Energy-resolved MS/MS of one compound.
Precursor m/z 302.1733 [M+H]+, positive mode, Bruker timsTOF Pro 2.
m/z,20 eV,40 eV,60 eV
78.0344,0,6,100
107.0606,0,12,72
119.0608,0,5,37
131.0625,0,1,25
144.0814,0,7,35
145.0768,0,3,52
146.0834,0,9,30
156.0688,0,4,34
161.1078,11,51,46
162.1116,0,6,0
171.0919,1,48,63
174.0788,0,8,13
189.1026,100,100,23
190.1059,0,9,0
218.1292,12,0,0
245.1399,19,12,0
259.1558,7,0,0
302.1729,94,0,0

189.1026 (C11H13N2O+) rules the low-energy spectrum, and 78.0344 (C5H4N+) rules the high-energy one.
fragments: 218.1292 C12H16N3O+, 189.1026 C11H13N2O+, 174.0788 C8H8N5+, 171.0919 C11H11N2+, 161.1078 C10H13N2+, 156.0688 C10H8N2+, 146.0834 C9H10N2+, 145.0768 C9H9N2+
formula: C14H19N7O
smiles: CC1CN(c2ccccn2)CC1C(=O)NCc1nnnn1C
